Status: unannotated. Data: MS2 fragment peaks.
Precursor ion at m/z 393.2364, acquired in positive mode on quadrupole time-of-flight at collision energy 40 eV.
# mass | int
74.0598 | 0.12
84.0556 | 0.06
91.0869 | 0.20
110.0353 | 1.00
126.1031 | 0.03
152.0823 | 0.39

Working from [M+H]+: M = 393.2364 - 1.0073 = 392.2291 Da.
Elemental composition C17H28N8O3 (+1.8 ppm, RDBE 8), picked from 50 formulas within 10 ppm.
With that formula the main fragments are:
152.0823 C7H10N3O+, loss of C10H19N5O2
110.0353 C4H4N3O+, loss of C13H25N5O2
91.0869 C3H11N2O+, loss of C14H18N6O2
84.0556 C3H6N3+, loss of C14H23N5O3
74.0598 C3H8NO+, loss of C14H21N7O2
Rough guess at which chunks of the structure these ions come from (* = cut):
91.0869 *NCC(O)CN*
Formula C17H28N8O3 - structure CC(C)n1nccc1NC(=O)NCC(O)CNC(=O)Nc1ccnn1C(C)C.
